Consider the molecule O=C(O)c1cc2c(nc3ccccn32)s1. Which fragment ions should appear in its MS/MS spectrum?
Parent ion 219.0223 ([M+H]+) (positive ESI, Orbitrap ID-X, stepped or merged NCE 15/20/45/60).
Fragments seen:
(51.023, 21); (68.979, 89); (70.995, 26); (78.034, 70); (96.044, 285); (131.060, 123); (142.053, 55); (143.060, 43); (173.017, 32) [C9H5N2S+]; (174.025, 88) [C9H6N2S+]; (175.033, 112) [C9H7N2S+]; (219.022, 999) [C10H7N2O2S+]
